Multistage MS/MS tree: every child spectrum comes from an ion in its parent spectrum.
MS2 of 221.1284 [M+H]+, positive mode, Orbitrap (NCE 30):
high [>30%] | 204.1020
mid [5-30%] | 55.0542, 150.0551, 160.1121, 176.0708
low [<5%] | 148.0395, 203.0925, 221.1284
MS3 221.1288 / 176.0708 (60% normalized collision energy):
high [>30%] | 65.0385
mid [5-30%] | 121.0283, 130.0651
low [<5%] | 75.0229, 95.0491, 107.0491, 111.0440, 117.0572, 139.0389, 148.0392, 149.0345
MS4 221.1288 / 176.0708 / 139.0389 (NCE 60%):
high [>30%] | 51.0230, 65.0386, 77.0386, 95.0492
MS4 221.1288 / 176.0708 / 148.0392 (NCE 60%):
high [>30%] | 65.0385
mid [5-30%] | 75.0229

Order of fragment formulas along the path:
C12H17N2O2+, minus C2H7N gives C10H10NO2+, minus C2H4 gives C8H6NO2+
Formula	C12H16N2O2
Smiles	c1cc(N2CCC(N)CC2)ccc1C(=O)O
Name	4-(4-aminopiperidin-1-yl)benzoic acid
